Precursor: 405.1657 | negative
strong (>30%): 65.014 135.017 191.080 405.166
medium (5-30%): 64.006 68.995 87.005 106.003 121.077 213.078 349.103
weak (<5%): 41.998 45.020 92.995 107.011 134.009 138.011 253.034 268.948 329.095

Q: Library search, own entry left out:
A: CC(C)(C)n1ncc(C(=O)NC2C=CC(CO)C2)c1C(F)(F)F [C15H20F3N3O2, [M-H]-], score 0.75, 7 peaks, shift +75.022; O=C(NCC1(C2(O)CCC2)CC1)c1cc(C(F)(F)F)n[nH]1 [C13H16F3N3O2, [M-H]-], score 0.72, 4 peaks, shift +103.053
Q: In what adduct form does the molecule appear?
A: [M-H]-
Q: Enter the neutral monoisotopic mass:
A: 406.1729
Q: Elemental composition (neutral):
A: C19H21F3N6O
Q: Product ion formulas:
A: 213.078 C11H9N4O-; 191.080 C8H10F3N2-; 135.017 C4H2F3N2-; 121.077 C7H9N2-; 68.995 CF3-
Q: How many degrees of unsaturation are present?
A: 11
Q: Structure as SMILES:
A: n1(-c2ccc(NC(=O)c3cnn(C(C)(C)C)c3C(F)(F)F)cn2)nc(C)cc1C
Q: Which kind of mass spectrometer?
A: Orbitrap ID-X
Q: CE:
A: NCE 20/30/60 merged
